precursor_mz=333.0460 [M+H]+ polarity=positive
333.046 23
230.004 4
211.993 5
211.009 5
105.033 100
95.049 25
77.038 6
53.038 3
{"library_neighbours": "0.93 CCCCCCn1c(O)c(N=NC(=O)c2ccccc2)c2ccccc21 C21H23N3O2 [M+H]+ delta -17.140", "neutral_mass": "332.0386", "candidate_formulas": "C16H13ClN2O2S (+0.3 ppm), C12H16Cl2F2O4 (-1.9 ppm), C19H6F2N2O2 (-3.0 ppm), C10H8F3N6O2P (-3.4 ppm); 54 CHNOPSFCl formulas within 5 ppm", "formula": "C16H13ClN2O2S", "fragments": "211.993 C9H7ClNOS+, 211.009 C9H8ClN2S+, 105.033 C7H5O+, 77.038 C6H5+", "name": "1-benzoyl-3-(4-chlorophenyl)-4-hydroxy-2-imidazolidinethione", "smiles": "O=C(c1ccccc1)N1CC(O)N(c2ccc(Cl)cc2)C1=S", "instrument": "Orbitrap ID-X", "collision_energy": "stepped or merged NCE 20/30/60"}
